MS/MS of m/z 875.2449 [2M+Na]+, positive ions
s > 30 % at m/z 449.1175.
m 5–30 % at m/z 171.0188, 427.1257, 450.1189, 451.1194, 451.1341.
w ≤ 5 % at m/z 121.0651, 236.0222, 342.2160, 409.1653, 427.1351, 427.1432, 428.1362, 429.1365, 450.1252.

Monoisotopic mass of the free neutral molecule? 426.1274. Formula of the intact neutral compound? C20H19FN6O2S. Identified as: 4-(1-{[3-(4-fluorophenyl)-[1,2,4]triazolo[4,3-b]pyridazin-6-yl]amino}ethyl)-N-methylbenzene-1-sulfonamide. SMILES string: CNS(=O)(=O)c1ccc(C(C)Nc2ccc3nnc(-c4ccc(F)cc4)n3n2)cc1. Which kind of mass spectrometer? Bruker timsTOF Pro 2. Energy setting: 60 eV. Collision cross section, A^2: 274.9.
